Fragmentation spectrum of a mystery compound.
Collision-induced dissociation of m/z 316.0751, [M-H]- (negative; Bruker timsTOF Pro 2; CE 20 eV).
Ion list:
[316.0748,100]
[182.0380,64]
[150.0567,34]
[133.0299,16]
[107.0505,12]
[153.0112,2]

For [M-H]- the neutral molecule weighs 316.0751 + 1.0073 = 317.0824.
Of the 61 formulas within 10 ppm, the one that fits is C17H16ClNO3 (+1.6 ppm, RDBE 10).
Taking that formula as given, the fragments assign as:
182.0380 C9H9ClNO-, loss of C8H6O2
150.0567 C8H8NO2-, loss of C9H7ClO
133.0299 C8H5O2-, loss of C9H10ClNO
107.0505 C7H7O-, loss of C10H8ClNO2
Which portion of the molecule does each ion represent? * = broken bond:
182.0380 *NCc1cc(Cl)cc2c1OCC2
150.0567 *NC(=O)Cc1ccccc1O
133.0299 *C(=O)Cc1ccccc1O
107.0505 *Cc1ccccc1O
Annotation: C1COc2c1cc(Cl)cc2CNC(=O)Cc1ccccc1O, C17H16ClNO3
